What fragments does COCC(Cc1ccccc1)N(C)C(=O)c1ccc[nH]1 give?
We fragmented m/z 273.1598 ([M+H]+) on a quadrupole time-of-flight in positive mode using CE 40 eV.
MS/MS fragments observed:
abundant (> 30 %): 91.0547,117.0704
less abundant (5–30 %): 94.0291,148.1124,180.1390
low abundance (≤ 5 %): 115.0547
